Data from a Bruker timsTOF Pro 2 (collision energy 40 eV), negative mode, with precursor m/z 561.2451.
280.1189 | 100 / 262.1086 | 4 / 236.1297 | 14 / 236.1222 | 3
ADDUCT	[2M-H]-
FORMULA	C14H19NO5
SMILES	Cc1occc1C(=O)NCC1(CC(=O)O)CCOCC1
